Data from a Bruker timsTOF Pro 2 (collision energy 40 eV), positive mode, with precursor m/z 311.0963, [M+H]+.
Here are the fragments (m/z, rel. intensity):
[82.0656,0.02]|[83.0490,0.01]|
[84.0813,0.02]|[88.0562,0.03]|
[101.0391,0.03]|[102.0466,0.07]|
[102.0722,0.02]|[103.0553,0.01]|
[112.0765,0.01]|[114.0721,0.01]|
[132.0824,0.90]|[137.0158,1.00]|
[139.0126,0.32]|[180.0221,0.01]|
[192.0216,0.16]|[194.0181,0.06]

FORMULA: C15H16ClFN2O2
SMILES: OCC1CC(F)CN1Cc1ncc(-c2cccc(Cl)c2)o1
